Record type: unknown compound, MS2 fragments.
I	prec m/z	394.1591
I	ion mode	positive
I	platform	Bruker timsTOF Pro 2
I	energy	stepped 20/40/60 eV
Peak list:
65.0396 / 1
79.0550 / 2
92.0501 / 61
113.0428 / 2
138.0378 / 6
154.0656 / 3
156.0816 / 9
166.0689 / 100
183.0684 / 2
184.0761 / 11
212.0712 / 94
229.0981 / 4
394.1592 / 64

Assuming [M+H]+, what neutral mass results? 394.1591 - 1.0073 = 393.1518 Da.
Considering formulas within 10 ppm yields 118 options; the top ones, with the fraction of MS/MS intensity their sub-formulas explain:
C15H23N9S2 +0.1 ppm, 100%
C22H23N3O2S +1.8 ppm, 100%
C14H19N9O5 +2.3 ppm, 100%
Spectrum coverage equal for C22H23N3O2S and C15H23N9S2. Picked C22H23N3O2S, +1.8 ppm, RDBE 13.
Explaining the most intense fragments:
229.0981 C13H13N2O2+, loss of C9H11NS
212.0712 C13H10NO2+, loss of C9H14N2S
184.0761 C12H10NO+, loss of C10H14N2OS
166.0689 C9H12NS+, loss of C13H12N2O2
156.0816 C11H10N+, loss of C11H14N2O2S
138.0378 C7H8NS+, loss of C15H16N2O2
92.0501 C6H6N+, loss of C16H18N2O2S
Annotated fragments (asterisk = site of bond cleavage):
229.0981 *NC(=O)c1ccc(OCc2ccccn2)cc1
212.0712 *C(=O)c1ccc(OCc2ccccn2)cc1
184.0761 *c1ccc(OCc2ccccn2)cc1
166.0689 *CCc1nc2c(s1)CCCC2
The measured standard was 4-[(pyridin-2-yl)methoxy]-N-[2-(4,5,6,7-tetrahydro-1,3-benzothiazol-2-yl)ethyl]benzamide (C22H23N3O2S), SMILES C(Oc1ccc(C(=O)NCCc2nc3c(s2)CCCC3)cc1)c1ccccn1.
